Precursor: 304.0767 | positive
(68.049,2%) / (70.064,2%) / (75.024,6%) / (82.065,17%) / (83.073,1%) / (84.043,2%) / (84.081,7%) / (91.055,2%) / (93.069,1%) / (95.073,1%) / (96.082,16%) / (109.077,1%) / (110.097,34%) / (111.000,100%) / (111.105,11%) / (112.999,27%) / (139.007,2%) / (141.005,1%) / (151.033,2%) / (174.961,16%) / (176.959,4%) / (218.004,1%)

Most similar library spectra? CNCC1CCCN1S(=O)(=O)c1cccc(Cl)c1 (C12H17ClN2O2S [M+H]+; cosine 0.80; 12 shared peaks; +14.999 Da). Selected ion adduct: [M+H]+. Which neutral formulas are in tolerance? C13H18ClNO3S (-0.6 ppm), C9H8F3N7O2 (+0.9 ppm), C11H14FN3O4S (+1.7 ppm), C10H17Cl2F2N3O (-7.4 ppm); 55 CHNOPSFCl formulas within 10 ppm. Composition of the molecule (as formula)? C13H18ClNO3S. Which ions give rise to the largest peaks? 174.961 C6H4ClO2S+; 111.000 C6H4Cl+; 110.097 C7H12N+; 96.082 C6H10N+; 82.065 C5H8N+. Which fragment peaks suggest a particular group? 84.081 = tetrahydropyridinium (piperidine type). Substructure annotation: alcohol, sulfonamide, benzene ring, piperidine, aryl chloride. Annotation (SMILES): CC(O)C1CCCCN1S(=O)(=O)c1cccc(Cl)c1. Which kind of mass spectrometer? Bruker timsTOF Pro 2. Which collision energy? 40 eV. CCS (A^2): 160.6.
